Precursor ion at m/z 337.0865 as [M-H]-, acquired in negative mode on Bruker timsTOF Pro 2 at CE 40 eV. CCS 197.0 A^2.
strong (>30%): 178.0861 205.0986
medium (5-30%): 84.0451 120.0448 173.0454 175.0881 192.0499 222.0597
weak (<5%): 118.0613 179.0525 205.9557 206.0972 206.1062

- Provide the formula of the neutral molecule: C15H18N2O5S
- Structure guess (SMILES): COc1ccc(CNC(=O)C2CSCN2C(C)=O)cc1C(=O)O
